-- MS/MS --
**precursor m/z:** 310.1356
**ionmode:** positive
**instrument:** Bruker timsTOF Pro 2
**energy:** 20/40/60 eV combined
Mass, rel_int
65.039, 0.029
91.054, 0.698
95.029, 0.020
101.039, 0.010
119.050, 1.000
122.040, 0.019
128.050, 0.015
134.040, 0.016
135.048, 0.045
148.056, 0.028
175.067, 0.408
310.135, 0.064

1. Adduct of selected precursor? [M+H]+
2. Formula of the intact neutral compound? C18H16FN3O
3. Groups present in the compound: amide, benzene ring, pyrazole, aryl fluoride
4. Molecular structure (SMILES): Cc1ccccc1C(=O)NCc1ccn(-c2ccccc2F)n1
